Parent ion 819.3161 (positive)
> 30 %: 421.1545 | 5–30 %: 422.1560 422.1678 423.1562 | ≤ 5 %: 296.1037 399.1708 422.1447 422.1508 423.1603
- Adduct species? [2M+Na]+
- Which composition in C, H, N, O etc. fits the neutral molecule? C25H22N2O3
- Instrument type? Bruker timsTOF Pro 2
- Energy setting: 40 eV
- Collision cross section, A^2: 276.6
